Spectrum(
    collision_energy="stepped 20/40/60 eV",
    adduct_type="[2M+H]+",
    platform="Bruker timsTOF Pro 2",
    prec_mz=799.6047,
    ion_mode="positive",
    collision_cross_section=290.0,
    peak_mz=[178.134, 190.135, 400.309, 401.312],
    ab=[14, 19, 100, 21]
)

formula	C23H37N5O
fragments	400.309 C23H38N5O+, 190.135 C11H16N3+, 178.134 C10H16N3+
name	N-{[6-(4-methylpiperazin-1-yl)pyridin-3-yl]methyl}-9-azaspiro[5.6]dodecane-9-carboxamide
smiles	CN1CCN(c2ccc(CNC(=O)N3CCCC4(CCCCC4)CC3)cn2)CC1
